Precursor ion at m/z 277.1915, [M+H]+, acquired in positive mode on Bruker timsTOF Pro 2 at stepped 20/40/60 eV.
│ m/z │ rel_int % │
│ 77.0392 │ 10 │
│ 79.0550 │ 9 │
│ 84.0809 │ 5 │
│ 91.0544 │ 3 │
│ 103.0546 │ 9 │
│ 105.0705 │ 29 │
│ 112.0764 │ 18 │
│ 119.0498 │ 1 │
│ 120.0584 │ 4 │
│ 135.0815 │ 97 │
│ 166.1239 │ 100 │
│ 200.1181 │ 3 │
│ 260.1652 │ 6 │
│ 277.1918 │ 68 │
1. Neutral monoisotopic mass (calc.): 276.1838
2. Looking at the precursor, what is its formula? C16H25N2O2+
3. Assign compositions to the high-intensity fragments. 166.1239 C10H16NO+; 135.0815 C9H11O+; 105.0705 C8H9+
4. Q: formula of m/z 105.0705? C8H9+
5. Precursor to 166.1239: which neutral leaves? C6H9NO
6. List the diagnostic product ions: 91.0544 = benzyl/tropylium, 77.0392 = phenyl
7. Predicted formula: C16H24N2O2
8. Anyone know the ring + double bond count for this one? 6
9. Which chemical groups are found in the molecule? amide, methoxy, primary amine, benzene ring
10. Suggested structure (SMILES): c1(OC)ccccc1CCN(C)C(=O)C1CCC(N)C1
